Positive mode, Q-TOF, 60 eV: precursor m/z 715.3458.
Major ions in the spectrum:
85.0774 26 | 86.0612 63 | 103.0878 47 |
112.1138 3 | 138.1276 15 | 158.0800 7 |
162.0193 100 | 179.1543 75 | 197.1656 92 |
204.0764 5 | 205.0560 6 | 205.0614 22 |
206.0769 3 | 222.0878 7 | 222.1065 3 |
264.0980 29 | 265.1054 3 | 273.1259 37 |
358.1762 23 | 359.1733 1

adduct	[2M+H]+
formula	C19H23N3O4
smiles	CC(=O)N1CCN(C(=O)c2ccc3oc(=O)[nH]c3c2)CC12CCCCC2
name	5-{1-acetyl-1,4-diazaspiro[5.5]undecane-4-carbonyl}-2,3-dihydro-1,3-benzoxazol-2-one
